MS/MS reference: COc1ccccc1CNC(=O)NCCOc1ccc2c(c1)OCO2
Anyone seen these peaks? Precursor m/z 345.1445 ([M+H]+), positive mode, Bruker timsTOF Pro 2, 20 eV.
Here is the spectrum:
large (> 30 %)	121.065; 182.082; 207.114
medium (5–30 %)	87.056; 91.055; 139.040; 345.146
small (≤ 5 %)	93.071; 194.082; 237.089
